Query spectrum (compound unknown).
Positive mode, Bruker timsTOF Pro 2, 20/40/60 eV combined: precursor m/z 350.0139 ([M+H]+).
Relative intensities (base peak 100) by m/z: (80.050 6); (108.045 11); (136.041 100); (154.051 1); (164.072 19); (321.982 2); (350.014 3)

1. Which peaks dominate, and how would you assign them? 108.045 C6H6NO+, 80.050 C5H6N+
2. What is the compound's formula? C14H12BrN3O3
3. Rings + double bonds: 10
4. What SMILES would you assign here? CCOc1nc(C)ccc1-c1nc(-c2ccc(Br)o2)no1
